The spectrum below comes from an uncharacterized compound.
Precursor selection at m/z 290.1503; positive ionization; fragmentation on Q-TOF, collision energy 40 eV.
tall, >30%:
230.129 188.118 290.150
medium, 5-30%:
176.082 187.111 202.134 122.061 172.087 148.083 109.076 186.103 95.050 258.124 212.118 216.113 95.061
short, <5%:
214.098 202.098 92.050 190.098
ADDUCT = [M+H]+
NEUTRAL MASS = 289.1426
PRECURSOR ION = C15H20N3O3+
FRAGMENTS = 230.129 C13H16N3O+, 188.118 C11H14N3+, 176.082 C9H10N3O+
FORMULA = C15H19N3O3
RDBE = 8
GROUPS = ester, methoxy, furan
SMILES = COC(=O)C1CCc2nnc(-c3cc(C)oc3C)n2CC1
